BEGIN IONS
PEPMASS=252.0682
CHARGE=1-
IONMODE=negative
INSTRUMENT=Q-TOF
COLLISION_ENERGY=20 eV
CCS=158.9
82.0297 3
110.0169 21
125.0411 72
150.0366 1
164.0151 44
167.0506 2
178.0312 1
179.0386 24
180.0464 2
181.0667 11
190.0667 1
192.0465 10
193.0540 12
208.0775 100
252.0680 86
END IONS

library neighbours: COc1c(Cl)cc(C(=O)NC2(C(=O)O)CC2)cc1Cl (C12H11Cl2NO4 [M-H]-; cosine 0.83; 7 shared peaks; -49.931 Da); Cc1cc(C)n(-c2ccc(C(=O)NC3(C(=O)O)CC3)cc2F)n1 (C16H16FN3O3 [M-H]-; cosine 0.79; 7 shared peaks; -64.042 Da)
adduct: [M-H]-
formula: C12H12FNO4
precursor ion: C12H11FNO4-
fragments: 208.0775 C11H11FNO2-; 193.0540 C10H8FNO2-; 192.0465 C10H7FNO2-; 179.0386 C9H6FNO2-; 164.0151 C8H3FNO2-; 125.0411 C7H6FO-; 110.0169 C6H3FO-
smiles: COc1cc(C(=O)NC2(C(=O)O)CC2)ccc1F
